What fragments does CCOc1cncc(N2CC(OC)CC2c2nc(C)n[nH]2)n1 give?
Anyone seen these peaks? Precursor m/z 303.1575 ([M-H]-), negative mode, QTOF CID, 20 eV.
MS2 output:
96.057:37 109.029:25 110.037:133 120.056:63 124.088:28 137.060:42 138.068:260 146.035:23 152.083:180 271.131:381 303.158:999
Ion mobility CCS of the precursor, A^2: 176.9
